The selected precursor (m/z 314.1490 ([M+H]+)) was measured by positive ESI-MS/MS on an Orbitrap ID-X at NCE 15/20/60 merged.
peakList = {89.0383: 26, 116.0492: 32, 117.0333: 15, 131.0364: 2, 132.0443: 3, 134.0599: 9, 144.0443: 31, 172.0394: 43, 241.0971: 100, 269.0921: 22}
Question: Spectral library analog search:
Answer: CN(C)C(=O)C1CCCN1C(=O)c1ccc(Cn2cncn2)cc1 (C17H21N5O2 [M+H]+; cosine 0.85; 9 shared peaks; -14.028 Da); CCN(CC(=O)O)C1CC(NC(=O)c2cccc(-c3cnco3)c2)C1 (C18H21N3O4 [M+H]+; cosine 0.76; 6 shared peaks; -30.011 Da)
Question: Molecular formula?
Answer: C17H19N3O3
Question: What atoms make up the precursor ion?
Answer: C17H20N3O3+
Question: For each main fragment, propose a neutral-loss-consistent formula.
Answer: 269.0921 C15H13N2O3+; 241.0971 C14H13N2O2+; 172.0394 C10H6NO2+; 144.0443 C9H6NO+; 116.0492 C8H6N+
Question: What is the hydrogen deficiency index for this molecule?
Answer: 10
Question: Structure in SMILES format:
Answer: CN(C)C(=O)C1CCCN1C(=O)c1ocnc1-c1ccccc1
